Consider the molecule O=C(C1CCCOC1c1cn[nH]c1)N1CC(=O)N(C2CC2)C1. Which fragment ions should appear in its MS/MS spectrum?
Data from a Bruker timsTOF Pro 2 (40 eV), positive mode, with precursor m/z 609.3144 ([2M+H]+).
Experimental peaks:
125.0716 (5) (C6H9N2O+),
127.0874 (6) (C6H11N2O+),
135.0925 (9) (C8H11N2+),
168.0662 (5) (C8H10NO3+),
179.0826 (12) (C9H11N2O2+),
220.1092 (4) (C11H14N3O2+),
225.1240 (3) (C11H17N2O3+),
236.1043 (6) (C11H14N3O3+),
248.1043 (6) (C12H14N3O3+),
305.1614 (100) (C15H21N4O3+)
Collision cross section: 241.1
